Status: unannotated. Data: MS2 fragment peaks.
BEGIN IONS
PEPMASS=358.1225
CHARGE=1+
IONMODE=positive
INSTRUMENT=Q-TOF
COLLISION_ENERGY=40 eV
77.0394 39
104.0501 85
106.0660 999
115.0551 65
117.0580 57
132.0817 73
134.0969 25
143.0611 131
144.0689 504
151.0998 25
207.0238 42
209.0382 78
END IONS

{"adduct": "[M+H]+", "neutral_mass": "357.1147", "precursor_ion": "C18H20N3O3S+", "formula": "C18H19N3O3S", "smiles": "CC(O)CN(c1ccccc1)S(=O)(=O)c1cnn(-c2ccccc2)c1"}
